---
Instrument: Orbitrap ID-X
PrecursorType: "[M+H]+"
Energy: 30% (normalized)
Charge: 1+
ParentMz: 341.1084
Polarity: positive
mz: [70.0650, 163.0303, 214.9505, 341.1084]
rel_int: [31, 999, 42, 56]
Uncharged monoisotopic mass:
340.1005
What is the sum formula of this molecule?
C14H17FN4O3S
In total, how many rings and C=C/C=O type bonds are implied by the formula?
8
Q: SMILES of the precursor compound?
NS(=O)(=O)CC1CCCN(C(=O)c2cc3nc[nH]c3cc2F)C1
